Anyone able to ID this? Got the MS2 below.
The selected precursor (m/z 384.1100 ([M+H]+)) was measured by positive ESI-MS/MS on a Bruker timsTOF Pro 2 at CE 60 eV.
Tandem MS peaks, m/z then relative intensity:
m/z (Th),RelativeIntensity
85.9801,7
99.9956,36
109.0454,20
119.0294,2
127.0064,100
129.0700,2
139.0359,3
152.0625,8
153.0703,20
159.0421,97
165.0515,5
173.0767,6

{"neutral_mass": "383.1012", "fragments": "165.0515 C10H7F2+, 159.0421 C8H6F3+", "formula": "C18H17ClF3N3O", "rdbe": "10", "smiles": "Cc1ncc(Cl)c(C(=O)NC2CCCC2c2ccccc2C(F)(F)F)n1"}
